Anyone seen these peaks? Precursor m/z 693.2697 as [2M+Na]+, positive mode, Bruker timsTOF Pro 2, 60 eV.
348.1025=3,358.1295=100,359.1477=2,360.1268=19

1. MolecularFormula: C17H22ClN3O2
